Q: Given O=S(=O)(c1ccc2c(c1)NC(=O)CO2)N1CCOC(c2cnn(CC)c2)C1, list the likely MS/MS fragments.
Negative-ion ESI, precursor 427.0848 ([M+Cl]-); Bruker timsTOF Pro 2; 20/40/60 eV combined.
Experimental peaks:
{119.0383;3%, 135.0321;4%, 146.0254;3%, 147.0333;24%, 182.9994;3%, 361.0965;4%, 363.1129;18%, 391.1078;100%}
CCS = 269.7
